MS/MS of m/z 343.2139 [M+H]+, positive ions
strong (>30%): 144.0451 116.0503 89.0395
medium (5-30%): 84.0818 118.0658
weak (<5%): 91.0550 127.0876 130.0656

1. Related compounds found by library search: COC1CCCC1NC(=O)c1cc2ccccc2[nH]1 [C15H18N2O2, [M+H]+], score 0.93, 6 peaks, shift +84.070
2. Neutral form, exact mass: 342.2056
3. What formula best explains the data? C19H26N4O2
4. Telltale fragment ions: 84.0818 = tetrahydropyridinium (piperidine type)
5. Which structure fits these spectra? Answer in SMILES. CC(C)(C)NC(=O)N1CCC(NC(=O)c2cc3ccccc3[nH]2)CC1
6. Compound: N-[1-(tert-butylcarbamoyl)piperidin-4-yl]-1H-indole-2-carboxamide
7. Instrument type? Bruker timsTOF Pro 2
8. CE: 60 eV
9. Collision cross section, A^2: 188.3
